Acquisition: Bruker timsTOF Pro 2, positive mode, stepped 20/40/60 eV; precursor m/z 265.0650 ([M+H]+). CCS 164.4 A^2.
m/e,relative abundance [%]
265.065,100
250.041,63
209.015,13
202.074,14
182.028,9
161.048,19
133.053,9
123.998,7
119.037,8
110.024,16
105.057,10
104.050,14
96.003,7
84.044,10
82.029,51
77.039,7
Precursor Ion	C12H13N2O3S+
Fragments	250.041 C11H10N2O3S+; 110.024 C5H4NO2+; 82.029 C4H4NO+
Neutral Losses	CH3 (a methyl radical) to 250.041
Diagnostic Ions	77.039 = phenyl
Formula	C12H12N2O3S
Smiles	Cc1cc(C(=O)Nc2cccc(S(C)=O)c2)on1
